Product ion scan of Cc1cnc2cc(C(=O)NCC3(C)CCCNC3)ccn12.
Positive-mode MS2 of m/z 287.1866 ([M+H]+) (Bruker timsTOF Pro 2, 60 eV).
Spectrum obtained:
77.039 | 12 C6H5+
78.034 | 9 C5H4N+
90.034 | 3
103.030 | 5
104.050 | 57
105.045 | 11
131.061 | 100 C8H7N2+
133.077 | 8 C8H9N2+
159.056 | 37 C9H7N2O+
176.083 | 9 C9H10N3O+
188.083 | 3 C10H10N3O+
